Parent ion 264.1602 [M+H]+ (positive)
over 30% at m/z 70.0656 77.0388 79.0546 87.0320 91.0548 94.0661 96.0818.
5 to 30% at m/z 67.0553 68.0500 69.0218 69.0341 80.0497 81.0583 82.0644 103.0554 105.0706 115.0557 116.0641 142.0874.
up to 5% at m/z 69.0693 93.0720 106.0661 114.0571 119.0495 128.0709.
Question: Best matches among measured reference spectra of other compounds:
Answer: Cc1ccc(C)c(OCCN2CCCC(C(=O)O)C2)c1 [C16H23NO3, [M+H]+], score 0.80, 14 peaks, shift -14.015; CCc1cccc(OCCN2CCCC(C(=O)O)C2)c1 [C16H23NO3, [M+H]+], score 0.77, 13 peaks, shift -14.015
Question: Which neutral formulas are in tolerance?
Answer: C15H21NO3 (+3.0 ppm), C13H23F2NS (+3.8 ppm), C10H22ClN5O (+6.2 ppm); 9 CHNOPSFCl formulas within 10 ppm
Question: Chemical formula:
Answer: C15H21NO3
Question: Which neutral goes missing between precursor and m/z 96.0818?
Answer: C9H12O3
Question: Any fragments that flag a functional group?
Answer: 77.0388 = phenyl; 70.0656 = pyrrolinium (proline/pyrrolidine immonium)
Question: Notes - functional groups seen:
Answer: carboxylic acid, tertiary amine, benzene ring, pyrrolidine
Question: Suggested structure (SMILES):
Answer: Cc1ccc(C)c(OCCN2CCC(C(=O)O)C2)c1
Question: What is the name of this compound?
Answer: 1-[2-(2,5-dimethylphenoxy)ethyl]pyrrolidine-3-carboxylic acid
Question: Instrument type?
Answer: Bruker timsTOF Pro 2
Question: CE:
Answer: 60 eV
Question: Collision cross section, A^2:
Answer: 165.2
